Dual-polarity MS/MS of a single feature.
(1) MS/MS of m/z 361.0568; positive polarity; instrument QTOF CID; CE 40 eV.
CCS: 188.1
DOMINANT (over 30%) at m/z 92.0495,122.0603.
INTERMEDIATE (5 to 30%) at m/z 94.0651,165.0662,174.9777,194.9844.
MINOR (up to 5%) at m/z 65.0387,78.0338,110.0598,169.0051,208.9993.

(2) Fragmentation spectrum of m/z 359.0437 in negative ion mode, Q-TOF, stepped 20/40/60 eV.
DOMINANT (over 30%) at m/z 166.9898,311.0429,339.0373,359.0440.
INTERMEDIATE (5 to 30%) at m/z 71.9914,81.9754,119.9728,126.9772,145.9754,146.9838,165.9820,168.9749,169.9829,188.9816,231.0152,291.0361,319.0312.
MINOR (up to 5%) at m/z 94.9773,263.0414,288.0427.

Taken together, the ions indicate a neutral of 360.0495 from 361.0568 as [M+H]+, 360.0510 from 359.0437 as [M-H]-.
Which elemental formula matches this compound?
C13H11F3N4O3S
Major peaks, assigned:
from the [M+H]+ precursor, 194.9844 C5H2F3N2OS+; 165.0662 C8H9N2O2+; 122.0603 C7H8NO+; 94.0651 C6H8N+; 92.0495 C6H6N+
Assigned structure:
COc1ncccc1CNC(=O)C(=O)Nc1nc(C(F)(F)F)cs1
